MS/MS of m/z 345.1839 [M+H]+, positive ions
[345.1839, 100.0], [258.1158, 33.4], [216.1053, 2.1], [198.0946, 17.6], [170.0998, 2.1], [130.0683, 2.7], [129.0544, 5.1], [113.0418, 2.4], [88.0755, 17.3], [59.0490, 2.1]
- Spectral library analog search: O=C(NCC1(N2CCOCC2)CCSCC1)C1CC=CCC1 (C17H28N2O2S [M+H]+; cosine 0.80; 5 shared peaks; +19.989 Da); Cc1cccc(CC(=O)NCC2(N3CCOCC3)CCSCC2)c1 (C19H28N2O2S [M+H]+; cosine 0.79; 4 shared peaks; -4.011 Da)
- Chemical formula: C16H28N2O4S
- Fragment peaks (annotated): 258.1158 C12H20NO3S+, 198.0946 C10H16NOS+, 129.0544 C6H9O3+, 88.0755 C4H10NO+
- Which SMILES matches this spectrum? CC(=O)OC(C)(C)C(=O)NCC1(N2CCOCC2)CCSCC1
- MS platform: Orbitrap ID-X
- Which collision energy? NCE 20%
